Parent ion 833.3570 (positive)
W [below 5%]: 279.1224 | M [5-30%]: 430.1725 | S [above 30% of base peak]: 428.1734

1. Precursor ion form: [2M+Na]+
2. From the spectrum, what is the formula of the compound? C19H27N5O3S
3. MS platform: Bruker timsTOF Pro 2
4. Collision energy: 60 eV
5. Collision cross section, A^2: 270.0
